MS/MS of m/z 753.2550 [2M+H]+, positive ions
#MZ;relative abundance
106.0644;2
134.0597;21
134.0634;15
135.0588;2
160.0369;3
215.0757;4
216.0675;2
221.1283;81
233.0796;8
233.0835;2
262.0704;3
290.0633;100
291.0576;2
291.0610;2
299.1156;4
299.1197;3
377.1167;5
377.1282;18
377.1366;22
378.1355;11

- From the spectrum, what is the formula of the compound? C19H18F2N2O4
- Identify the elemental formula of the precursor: C38H37F4N4O8+
- What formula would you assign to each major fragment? 221.1283 C12H17N2O2+; 134.0597 C8H8NO+
- Canonical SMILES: Cc1c(NC(=O)c2c(O)cc(F)cc2F)cccc1C(=O)N1CCOCC1
- MS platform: Bruker timsTOF Pro 2
- Energy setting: 60 eV
- CCS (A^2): 270.7
